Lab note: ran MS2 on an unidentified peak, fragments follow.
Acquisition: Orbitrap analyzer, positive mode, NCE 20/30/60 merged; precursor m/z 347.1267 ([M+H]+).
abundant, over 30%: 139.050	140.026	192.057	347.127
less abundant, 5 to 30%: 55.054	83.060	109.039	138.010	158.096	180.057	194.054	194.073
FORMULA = C17H19ClN4O2
SMILES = COc1nccc(C(=O)NCC2CCN(c3ccc(Cl)cc3)C2)n1
